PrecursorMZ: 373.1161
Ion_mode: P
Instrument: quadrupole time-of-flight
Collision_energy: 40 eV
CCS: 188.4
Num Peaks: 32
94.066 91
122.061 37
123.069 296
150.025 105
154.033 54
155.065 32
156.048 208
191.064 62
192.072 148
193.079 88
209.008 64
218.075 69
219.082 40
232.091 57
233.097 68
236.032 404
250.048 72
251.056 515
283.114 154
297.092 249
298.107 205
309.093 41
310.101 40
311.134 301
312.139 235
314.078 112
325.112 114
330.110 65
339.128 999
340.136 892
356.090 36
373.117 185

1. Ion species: [M+H]+
2. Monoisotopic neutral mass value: 372.1079
3. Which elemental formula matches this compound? C18H20N4OS2
4. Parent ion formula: C18H21N4OS2+
5. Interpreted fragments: 314.078 C16H16N3S2+; 250.048 C11H12N3S2+; 236.032 C10H10N3S2+; 156.048 C7H10NOS+; 94.066 C6H8N+
6. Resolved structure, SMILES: CC1CCc2c(sc3nc(SCc4ccn(C)c(=O)c4)nc(N)c23)C1
